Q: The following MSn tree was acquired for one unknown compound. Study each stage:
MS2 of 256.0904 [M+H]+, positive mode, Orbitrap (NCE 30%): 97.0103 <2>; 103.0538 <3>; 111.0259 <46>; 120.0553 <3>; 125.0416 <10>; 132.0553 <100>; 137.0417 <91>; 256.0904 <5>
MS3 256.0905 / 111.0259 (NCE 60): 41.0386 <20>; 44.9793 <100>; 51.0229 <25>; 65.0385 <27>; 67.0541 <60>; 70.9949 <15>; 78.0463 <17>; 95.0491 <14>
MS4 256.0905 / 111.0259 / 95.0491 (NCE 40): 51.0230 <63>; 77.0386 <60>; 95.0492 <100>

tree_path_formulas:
C14H14N3S+, minus C8H7N3 gives C6H7S+
Q: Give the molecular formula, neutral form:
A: C14H13N3S
Q: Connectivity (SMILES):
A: CC1c2ccsc2CCN1c1ccc(C#N)cn1
